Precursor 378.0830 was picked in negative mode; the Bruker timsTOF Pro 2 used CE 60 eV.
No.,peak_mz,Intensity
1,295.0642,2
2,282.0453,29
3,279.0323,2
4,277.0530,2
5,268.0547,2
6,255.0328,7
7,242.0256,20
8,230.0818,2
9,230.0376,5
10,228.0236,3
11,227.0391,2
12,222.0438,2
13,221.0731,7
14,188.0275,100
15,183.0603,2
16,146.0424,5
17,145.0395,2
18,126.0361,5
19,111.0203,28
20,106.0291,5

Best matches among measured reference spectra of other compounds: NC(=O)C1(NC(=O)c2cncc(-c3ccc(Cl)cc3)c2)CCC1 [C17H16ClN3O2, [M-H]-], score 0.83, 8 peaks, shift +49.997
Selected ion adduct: [M-H]-
Molecular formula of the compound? C18H16ClF2N3O2
Groups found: amide; benzene ring; pyridine; aryl chloride
Elucidated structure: c1(-c2cncc(C(=O)NC3(C(N)=O)CC(C(F)F)C3)c2)ccc(Cl)cc1
Known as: N-[1-carbamoyl-3-(difluoromethyl)cyclobutyl]-5-(4-chlorophenyl)pyridine-3-carboxamide
